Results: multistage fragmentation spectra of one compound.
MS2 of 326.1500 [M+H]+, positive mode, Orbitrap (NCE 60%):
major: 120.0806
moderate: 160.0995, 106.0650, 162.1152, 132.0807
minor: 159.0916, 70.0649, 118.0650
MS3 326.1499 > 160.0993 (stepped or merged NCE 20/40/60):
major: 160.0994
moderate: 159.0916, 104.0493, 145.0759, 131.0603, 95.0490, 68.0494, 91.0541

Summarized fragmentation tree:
C18H20N3O3+ -(C8H8NO3)-> C10H12N2+
Formula:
C18H19N3O3
Structure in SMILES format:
N#CCOc1coc(CN2CCN(c3ccccc3)CC2)cc1=O
